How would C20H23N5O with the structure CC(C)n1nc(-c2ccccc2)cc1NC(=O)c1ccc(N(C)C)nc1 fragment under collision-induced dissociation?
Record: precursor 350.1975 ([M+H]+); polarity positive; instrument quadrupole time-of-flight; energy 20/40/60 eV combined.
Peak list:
> m_z 79.042, h 4, assignment C5H5N+
> m_z 80.049, h 4, assignment C5H6N+
> m_z 94.065, h 19, assignment C6H8N+
> m_z 106.053, h 3, assignment C6H6N2+
> m_z 108.068, h 4, assignment C6H8N2+
> m_z 121.076, h 7, assignment C7H9N2+
> m_z 123.092, h 31, assignment C7H11N2+
> m_z 149.071, h 100, assignment C8H9N2O+
> m_z 186.066, h 3, assignment C10H8N3O+
> m_z 290.140, h 8, assignment C17H16N5+
> m_z 308.151, h 41, assignment C17H18N5O+
> m_z 350.198, h 46, assignment C20H24N5O+
CCS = 196.3
